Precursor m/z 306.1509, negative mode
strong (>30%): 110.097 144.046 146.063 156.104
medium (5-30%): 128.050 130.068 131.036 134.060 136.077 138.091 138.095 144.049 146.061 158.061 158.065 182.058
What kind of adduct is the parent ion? [M-H]-
Possible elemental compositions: C17H22FNO3 (-0.6 ppm), C12H23ClFN5O (+2.1 ppm), C15H21F4NO (+7.3 ppm); 21 CHNOPSFCl formulas within 10 ppm
What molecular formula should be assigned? C17H22FNO3
Precursor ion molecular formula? C17H21FNO3-
Major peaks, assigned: 158.061 C10H8NO-, 156.104 C8H14NO2-, 146.061 C9H8NO-, 144.046 C9H6NO-, 136.077 C8H10NO-, 131.036 C8H5NO-, 128.050 C9H6N-, 110.097 C7H12N-
Structure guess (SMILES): CC(C(=O)N1CCCCC1CCC(=O)O)c1ccccc1F
What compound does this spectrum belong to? 3-{1-[2-(2-fluorophenyl)propanoyl]piperidin-2-yl}propanoic acid
Which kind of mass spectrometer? Bruker timsTOF Pro 2
CE: 60 eV
CCS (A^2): 172.6
